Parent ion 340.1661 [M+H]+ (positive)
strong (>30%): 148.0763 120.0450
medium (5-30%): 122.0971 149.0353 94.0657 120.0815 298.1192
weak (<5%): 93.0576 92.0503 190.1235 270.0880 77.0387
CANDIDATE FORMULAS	C19H21N3O3 (+1.6 ppm), C9H19F6N7 (-5.3 ppm), C14H27F2N3S2 (-7.7 ppm); 44 CHNOPSFCl formulas within 10 ppm
FORMULA	C19H21N3O3
FRAGMENTS	298.1192 C16H16N3O3+, 149.0353 C7H5N2O2+, 148.0763 C9H10NO+, 122.0971 C8H12N+, 120.0815 C8H10N+, 120.0450 C7H6NO+, 94.0657 C6H8N+, 93.0576 C6H7N+
NEUTRAL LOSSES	C3H6 (propene) to 298.1192
SMILES	c1cc(N(CC)C(C)C)ccc1C(=O)Nc1ccc2oc(=O)[nH]c2c1
NAME	4-[ethyl(propan-2-yl)amino]-N-(2-oxo-2,3-dihydro-1,3-benzoxazol-5-yl)benzamide
INSTRUMENT	Bruker timsTOF Pro 2
COLLISION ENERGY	40 eV
CCS	194.3
